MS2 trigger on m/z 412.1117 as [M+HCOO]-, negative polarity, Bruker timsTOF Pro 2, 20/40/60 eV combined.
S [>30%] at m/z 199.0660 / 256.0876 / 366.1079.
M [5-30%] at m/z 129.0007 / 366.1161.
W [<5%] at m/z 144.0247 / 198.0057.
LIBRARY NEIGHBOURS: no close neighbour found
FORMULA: C15H21N5O2S2
SMILES: n1nc(SCC(=O)NCCc2cccs2)n(C)c1N1CCOCC1
